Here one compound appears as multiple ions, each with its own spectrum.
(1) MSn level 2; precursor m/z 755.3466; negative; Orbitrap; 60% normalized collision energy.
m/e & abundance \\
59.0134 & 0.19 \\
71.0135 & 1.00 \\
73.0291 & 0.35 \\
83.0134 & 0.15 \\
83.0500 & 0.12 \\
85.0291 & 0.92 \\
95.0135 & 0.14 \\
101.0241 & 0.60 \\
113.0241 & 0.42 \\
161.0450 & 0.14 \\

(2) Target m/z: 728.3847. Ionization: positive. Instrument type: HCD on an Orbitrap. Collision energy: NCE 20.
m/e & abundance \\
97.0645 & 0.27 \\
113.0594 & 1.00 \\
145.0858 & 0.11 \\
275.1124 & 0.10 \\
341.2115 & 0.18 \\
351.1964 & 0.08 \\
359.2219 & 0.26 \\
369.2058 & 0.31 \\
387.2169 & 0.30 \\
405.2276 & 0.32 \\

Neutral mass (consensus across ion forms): 710.3484 from 755.3466 as [M+HCOO]-; 710.3509 from 728.3847 as [M+NH4]+
FORMULA: C36H54O14
FRAGMENTS: from the [M+NH4]+ precursor, 405.2276 C23H33O6+; 387.2169 C23H31O5+; 369.2058 C23H29O4+; 113.0594 C6H9O2+; 97.0645 C6H9O+
SMILES: COC1CC(OC2CCC3(C=O)C4CCC5(C)C(C6=CC(=O)OC6)CCC5(O)C4CCC3(O)C2)OC(C)C1OC1OC(CO)C(O)C(O)C1O
NAME: Strophanthin K
